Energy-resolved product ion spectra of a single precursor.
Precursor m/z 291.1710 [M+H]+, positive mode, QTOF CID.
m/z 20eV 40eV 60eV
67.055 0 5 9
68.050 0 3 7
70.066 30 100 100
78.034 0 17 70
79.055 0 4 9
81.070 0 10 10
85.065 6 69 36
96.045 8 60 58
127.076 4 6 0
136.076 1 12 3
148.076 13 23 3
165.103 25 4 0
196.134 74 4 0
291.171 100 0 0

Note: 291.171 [C16H23N2O3+] is the top peak at low CE, replaced by 70.066 [C4H8N+] once the energy is high.
fragments: 196.134 C11H18NO2+, 165.103 C9H13N2O+, 148.076 C9H10NO+, 136.076 C8H10NO+, 96.045 C5H6NO+, 85.065 C5H9O+, 81.070 C6H9+, 78.034 C5H4N+
formula: C16H22N2O3
smiles: O=C(CC1CCCCO1)N1CCC(Oc2ccccn2)C1
name: 2-(oxan-2-yl)-1-[3-(pyridin-2-yloxy)pyrrolidin-1-yl]ethan-1-one
